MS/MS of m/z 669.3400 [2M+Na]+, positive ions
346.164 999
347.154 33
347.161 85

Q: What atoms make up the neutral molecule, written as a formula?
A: C18H21N5O
Q: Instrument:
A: Bruker timsTOF Pro 2
Q: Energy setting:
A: 40 eV
Q: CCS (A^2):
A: 242.5
